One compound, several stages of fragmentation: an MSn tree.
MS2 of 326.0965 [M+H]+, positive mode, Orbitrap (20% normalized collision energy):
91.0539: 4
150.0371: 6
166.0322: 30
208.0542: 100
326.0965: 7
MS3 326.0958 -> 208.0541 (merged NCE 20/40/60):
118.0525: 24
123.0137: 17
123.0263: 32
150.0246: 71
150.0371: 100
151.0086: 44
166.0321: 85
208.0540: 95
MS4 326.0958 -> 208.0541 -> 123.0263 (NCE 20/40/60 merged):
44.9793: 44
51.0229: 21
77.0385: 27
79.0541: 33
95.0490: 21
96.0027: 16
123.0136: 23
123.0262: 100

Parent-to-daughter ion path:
C17H16N3O2S+ -(C8H6O)-> C9H10N3OS+ -(C2H3N3O)-> C7H7S+
Formula: C17H15N3O2S
Smiles: CSc1ccccc1-c1nnc(NC(=O)Cc2ccccc2)o1
